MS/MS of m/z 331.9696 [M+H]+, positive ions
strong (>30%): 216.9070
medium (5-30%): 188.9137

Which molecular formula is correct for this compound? C12H11BrClNO3. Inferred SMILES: O=C(O)C1CCCN1C(=O)c1cc(Br)ccc1Cl. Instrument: Bruker timsTOF Pro 2. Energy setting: 40 eV.
